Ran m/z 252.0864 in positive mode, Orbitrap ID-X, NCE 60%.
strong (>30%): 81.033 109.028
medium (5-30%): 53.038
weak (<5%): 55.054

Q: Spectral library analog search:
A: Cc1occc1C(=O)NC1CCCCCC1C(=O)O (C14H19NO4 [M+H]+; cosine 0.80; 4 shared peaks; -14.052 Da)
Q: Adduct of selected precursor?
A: [M+NH4]+
Q: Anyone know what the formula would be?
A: C12H10O5
Q: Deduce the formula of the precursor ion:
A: C12H14NO5+
Q: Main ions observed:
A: 109.028 C6H5O2+; 81.033 C5H5O+; 53.038 C4H5+
Q: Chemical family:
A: Organooxygen compounds
Q: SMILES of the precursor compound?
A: o1c(C=O)ccc1COCc1ccc(C=O)o1
Q: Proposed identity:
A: Cirsiumaldehyde
